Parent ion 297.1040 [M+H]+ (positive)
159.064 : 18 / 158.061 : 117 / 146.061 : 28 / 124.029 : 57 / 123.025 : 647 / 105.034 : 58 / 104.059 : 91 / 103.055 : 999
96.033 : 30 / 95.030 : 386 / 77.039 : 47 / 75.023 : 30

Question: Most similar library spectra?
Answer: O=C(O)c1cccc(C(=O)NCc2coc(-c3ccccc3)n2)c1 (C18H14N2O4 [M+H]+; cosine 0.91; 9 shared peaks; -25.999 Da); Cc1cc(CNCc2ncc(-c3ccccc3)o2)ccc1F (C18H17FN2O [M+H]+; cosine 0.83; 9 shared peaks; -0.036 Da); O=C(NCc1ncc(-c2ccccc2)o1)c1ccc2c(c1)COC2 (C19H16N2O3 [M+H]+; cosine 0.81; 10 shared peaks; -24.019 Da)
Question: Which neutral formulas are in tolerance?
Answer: C17H13FN2O2 (+2.1 ppm), C15H18FO3P (-3.5 ppm), C12H13F5N2O (+6.5 ppm); 40 CHNOPSFCl formulas within 10 ppm
Question: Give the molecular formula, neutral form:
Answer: C17H13FN2O2
Question: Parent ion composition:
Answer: C17H14FN2O2+
Question: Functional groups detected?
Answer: amide, benzene ring, aryl fluoride
Question: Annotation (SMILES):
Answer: O=C(NCc1ncc(-c2ccccc2)o1)c1cccc(F)c1
Question: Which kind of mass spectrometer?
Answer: Bruker timsTOF Pro 2
Question: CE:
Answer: 40 eV
Question: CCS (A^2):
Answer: 171.6
